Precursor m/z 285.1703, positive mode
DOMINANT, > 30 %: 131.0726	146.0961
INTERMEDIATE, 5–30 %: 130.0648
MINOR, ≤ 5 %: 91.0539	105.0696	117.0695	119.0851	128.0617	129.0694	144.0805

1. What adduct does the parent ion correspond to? [M+H]+
2. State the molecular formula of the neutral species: C16H20N4O
3. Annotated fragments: 146.0961 C10H12N+, 131.0726 C9H9N+, 130.0648 C9H8N+
4. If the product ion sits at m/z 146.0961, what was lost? C6H9N3O
5. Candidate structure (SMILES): Cc1ccc2c(c1)N(Cc1nnc3n1CCOCC3)CC2
6. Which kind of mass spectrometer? Orbitrap ID-X
7. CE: 60% (normalized)
